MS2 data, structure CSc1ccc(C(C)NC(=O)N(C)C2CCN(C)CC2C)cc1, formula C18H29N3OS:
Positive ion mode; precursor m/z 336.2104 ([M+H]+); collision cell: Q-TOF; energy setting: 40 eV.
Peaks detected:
69.070 66 [C5H9+],
84.081 33 [C5H10N+],
103.055 23 [C8H7+],
104.062 34 [C8H8+],
112.112 1000 [C7H14N+],
135.026 26 [C8H7S+],
136.035 104 [C8H8S+],
143.155 86 [C8H19N2+],
151.058 336 [C9H11S+],
153.055 21
Ion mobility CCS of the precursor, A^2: 186.6
